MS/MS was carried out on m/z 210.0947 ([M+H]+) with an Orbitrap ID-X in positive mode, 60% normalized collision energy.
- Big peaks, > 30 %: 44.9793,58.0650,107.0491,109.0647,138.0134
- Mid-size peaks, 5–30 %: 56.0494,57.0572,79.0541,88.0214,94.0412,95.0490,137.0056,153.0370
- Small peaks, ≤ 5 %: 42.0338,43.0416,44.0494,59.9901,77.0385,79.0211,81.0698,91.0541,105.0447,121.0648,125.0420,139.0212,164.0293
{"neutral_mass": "209.0874", "candidate_formulas": "C11H15NOS (-0.1 ppm)", "formula": "C11H15NOS", "smiles": "COc1ccc2c(c1)CN(C)CCS2"}
